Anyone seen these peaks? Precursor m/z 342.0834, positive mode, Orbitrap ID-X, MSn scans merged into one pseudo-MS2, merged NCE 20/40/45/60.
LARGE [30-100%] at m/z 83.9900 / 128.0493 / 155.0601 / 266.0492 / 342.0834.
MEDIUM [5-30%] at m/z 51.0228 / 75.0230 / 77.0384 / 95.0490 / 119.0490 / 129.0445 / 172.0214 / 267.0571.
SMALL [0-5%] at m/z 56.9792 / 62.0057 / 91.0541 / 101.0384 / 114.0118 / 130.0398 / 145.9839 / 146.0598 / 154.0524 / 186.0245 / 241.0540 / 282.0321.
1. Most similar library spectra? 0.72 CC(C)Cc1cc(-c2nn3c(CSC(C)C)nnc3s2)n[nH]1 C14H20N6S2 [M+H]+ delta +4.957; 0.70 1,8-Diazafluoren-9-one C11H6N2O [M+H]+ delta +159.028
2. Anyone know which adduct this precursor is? [M+H]+
3. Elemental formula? C16H15N5S2
4. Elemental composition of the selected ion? C16H16N5S2+
5. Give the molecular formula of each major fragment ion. 266.0492 C13H8N5S+, 128.0493 C9H6N+, 77.0384 C6H5+
6. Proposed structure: CC(C)SCc1nnc2sc(-c3cccc4cccnc34)nn12
